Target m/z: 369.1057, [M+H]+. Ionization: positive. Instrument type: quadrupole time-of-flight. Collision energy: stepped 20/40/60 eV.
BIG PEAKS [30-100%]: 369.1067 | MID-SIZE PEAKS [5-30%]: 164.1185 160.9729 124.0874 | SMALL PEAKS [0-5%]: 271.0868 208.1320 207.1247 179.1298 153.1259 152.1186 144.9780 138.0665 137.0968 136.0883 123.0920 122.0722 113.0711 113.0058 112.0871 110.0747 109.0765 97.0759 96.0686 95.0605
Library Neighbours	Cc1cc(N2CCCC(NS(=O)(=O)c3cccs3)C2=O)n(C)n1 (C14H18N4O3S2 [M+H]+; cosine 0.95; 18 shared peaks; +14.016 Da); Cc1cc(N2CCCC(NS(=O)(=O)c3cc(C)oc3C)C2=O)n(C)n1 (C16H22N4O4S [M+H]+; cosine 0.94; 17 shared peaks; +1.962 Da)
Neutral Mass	368.0977
Candidate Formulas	C15H20N4O3S2 (+2.0 ppm), C12H16ClF3N6O2 (+2.4 ppm), C20H20N2OS2 (-8.9 ppm); 140 CHNOPSFCl formulas within 10 ppm
Formula	C15H20N4O3S2
Smiles	Cc1cc(N2CCCC(NS(=O)(=O)c3ccc(C)s3)C2=O)n(C)n1
